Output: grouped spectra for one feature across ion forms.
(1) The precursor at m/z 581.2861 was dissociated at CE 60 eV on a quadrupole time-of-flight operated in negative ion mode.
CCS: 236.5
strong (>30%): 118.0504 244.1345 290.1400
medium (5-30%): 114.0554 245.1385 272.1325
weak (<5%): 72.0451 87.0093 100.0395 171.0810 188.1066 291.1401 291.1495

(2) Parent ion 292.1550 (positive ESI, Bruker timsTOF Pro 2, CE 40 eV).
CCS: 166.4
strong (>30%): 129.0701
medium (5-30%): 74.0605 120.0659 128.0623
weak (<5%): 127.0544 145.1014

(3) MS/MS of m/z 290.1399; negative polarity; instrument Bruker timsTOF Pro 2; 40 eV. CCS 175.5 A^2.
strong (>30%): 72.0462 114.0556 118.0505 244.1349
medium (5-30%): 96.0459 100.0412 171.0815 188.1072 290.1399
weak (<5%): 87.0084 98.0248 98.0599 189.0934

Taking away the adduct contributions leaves 291.1467 from 581.2861 as [2M-H]-; 291.1477 from 292.1550 as [M+H]+; 291.1472 from 290.1399 as [M-H]-.
{"formula": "C16H21NO4", "fragments": "from the [2M-H]- precursor, 290.1400 C16H20NO4-, 244.1345 C15H18NO2-, 118.0504 C4H8NO3-, 114.0554 C5H8NO2-, 100.0395 C4H6NO2-", "smiles": "CC(O)(CNC(=O)CC1CCc2ccccc2C1)C(=O)O", "name": "2-hydroxy-2-methyl-3-[2-(1,2,3,4-tetrahydronaphthalen-2-yl)acetamido]propanoic acid"}
